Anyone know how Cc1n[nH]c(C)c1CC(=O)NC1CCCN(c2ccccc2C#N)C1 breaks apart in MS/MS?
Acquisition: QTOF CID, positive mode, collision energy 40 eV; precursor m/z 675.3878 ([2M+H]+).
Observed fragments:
109.077:2[C6H9N2+] 185.108:11[C12H13N2+] 202.134:4[C12H16N3+] 220.145:3[C12H18N3O+] 338.198:100[C19H24N5O+]
Collision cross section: 269.6
